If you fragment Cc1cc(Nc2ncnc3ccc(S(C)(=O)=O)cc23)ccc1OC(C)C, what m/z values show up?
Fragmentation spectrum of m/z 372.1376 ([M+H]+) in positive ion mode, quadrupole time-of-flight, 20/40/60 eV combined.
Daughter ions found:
372.1394(100) <C19H22N3O3S+>|330.0919(58) <C16H16N3O3S+>|251.1063(39)|222.1037(16) <C14H12N3+>|250.0986(10) <C15H12N3O+>|130.0538(7) <C8H6N2+>|208.0885(5)|207.0841(4)
